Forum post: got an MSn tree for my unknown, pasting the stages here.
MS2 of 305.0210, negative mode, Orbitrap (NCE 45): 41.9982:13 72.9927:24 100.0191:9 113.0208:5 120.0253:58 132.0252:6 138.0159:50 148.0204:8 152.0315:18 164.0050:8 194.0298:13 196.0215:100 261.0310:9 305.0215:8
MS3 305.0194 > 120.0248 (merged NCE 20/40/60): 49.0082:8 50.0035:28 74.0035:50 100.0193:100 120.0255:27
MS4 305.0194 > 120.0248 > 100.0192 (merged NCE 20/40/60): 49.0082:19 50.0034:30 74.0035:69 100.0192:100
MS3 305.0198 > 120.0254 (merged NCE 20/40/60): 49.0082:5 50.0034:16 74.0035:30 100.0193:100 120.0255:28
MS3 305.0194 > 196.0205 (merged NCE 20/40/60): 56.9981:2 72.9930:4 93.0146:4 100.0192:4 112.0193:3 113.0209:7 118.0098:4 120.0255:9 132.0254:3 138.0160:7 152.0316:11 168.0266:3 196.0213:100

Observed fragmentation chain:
C14H7F2N2O2S- -(C7H4FNO2S)-> C7H3FN- -(FH)-> C7H2N-
Q: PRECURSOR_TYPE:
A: [M-H]-
Q: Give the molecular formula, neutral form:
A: C14H8F2N2O2S
Q: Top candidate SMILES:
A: O=C(Nc1cc(-c2ccsc2)no1)c1ccc(F)c(F)c1
